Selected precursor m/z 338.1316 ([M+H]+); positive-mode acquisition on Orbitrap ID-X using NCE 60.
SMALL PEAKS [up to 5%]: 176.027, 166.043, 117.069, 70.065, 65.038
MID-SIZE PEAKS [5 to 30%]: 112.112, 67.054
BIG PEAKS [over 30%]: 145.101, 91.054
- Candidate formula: C19H19N3OS
- Structure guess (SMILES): C1CCCC1(C(=O)Nc1c(C)ccc2nsnc12)c1ccccc1
- Which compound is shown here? N-(5-methyl-2,1,3-benzothiadiazol-4-yl)-1-phenylcyclopentanecarboxamide
